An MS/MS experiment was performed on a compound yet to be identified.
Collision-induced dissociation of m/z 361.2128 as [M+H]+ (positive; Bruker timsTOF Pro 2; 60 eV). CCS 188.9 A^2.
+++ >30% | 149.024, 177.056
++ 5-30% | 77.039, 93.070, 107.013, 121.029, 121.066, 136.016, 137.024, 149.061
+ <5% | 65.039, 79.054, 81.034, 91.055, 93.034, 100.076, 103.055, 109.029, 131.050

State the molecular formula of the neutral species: C20H28N2O4. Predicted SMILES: O=C(c1ccc2c(c1)OCCCO2)N1CCCC(CN2CCOCC2)C1. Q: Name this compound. 4-{[1-(3,4-dihydro-2H-1,5-benzodioxepine-7-carbonyl)piperidin-3-yl]methyl}morpholine.
